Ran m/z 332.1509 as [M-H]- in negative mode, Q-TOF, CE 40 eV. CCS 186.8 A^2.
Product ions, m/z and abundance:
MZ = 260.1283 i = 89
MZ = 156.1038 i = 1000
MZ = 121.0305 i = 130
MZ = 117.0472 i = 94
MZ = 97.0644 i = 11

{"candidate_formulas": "C18H23NO5 (+1.7 ppm), C11H20FN7O4 (+6.3 ppm), C14H19N7O3 (+9.7 ppm); 37 CHNOPSFCl formulas within 10 ppm", "formula": "C18H23NO5", "smiles": "O=C(O)CCC1CCCN(C(=O)Cc2ccc3c(c2)OCCO3)C1"}
